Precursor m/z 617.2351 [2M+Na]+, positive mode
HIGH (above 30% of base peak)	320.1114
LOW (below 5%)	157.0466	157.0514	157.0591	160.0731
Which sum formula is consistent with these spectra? C15H15N5O2. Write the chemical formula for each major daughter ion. 320.1114 C15H15N5NaO2+. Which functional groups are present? phenol, urea, benzene ring, pyridine. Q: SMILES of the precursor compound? O=C(NCCc1cccc(O)c1)Nc1nc2ccccn2n1. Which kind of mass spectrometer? Bruker timsTOF Pro 2. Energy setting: 40 eV. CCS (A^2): 238.0.
